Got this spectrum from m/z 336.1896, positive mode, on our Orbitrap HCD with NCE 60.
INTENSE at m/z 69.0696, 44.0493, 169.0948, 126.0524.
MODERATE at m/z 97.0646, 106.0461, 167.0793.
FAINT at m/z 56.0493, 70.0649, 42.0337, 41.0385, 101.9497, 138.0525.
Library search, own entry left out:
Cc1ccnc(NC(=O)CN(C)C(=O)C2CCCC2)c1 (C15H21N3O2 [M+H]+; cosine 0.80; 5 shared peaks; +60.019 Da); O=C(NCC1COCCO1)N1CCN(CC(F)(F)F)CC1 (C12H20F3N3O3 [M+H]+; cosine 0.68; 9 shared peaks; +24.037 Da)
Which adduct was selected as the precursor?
[M+H]+
Calc. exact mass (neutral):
335.1821
Candidate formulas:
C15H24F3N3O2 (+0.8 ppm), C10H22FN9O3 (-1.9 ppm), C11H26N7O3P (-3.4 ppm); 14 CHNOPSFCl formulas within 5 ppm
Formula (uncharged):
C15H24F3N3O2
Which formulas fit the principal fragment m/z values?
169.0948 C6H12F3N2+; 126.0524 C4H7F3N+; 97.0646 C6H9O+; 69.0696 C5H9+; 44.0493 C2H6N+
Give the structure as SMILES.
CC(NC(=O)C1CCCC1)C(=O)N1CCN(CC(F)(F)F)CC1
